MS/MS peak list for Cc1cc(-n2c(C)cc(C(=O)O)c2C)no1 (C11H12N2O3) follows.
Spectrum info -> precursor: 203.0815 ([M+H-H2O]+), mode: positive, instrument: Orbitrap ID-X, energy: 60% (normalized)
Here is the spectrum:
52.0305 36
54.0336 100 C3H4N+
65.0382 81
67.0539 34
92.0490 36 C6H6N+
93.0569 63 C6H7N+
95.0488 47
131.0600 52 C8H7N2+
